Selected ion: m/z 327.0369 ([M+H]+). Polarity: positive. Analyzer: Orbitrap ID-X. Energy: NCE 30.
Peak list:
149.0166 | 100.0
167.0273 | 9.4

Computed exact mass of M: 326.0296
Which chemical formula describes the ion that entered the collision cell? C15H11N4OS2+
Which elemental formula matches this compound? C15H10N4OS2
Rings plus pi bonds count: 13
What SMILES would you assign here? O=c1nc(SCc2cccc3nsnc23)[nH]c2ccccc12
